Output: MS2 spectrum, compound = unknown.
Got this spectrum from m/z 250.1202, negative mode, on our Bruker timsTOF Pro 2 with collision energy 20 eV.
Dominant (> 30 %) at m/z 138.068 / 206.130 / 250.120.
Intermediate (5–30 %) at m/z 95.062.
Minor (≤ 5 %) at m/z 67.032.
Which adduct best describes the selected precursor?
[M-H]-
Top-ranked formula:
C12H17N3O3
What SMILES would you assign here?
CCn1cc(C(=O)N2CCC(C)(C(=O)O)C2)cn1
